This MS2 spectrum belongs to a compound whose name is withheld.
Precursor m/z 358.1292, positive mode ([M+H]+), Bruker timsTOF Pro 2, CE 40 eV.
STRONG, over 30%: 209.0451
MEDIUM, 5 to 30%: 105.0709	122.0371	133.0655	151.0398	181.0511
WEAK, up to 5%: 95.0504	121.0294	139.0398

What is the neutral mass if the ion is [M+H]+? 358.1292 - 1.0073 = 357.1219 Da.
Exam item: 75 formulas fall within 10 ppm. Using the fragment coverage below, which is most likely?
C12H19N7O4S 0.0 ppm, 100%
C16H20FNO7 -1.3 ppm, 100%
C12H16F5N5O2 -1.4 ppm, 100%
C19H19NO6 +1.9 ppm, 100%
C14H20ClN5O4 +4.3 ppm, 100%
Candidate C19H19NO6 preferred (+1.9 ppm, RDBE 11); candidates such as C12H19N7O4S achieve the same coverage only with more heteroatom kinds.
Observed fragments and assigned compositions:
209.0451 C10H9O5+, loss of C9H11NO
151.0398 C8H7O3+, loss of C11H13NO3
133.0655 C9H9O+, loss of C10H11NO5
122.0371 C7H6O2+, loss of C12H14NO4
105.0709 C8H9+, loss of C11H11NO6
Answer: C19H19NO6, c1cccc2c1CC(NC(=O)c1ccc(OC)c(OCC(=O)O)c1)CO2
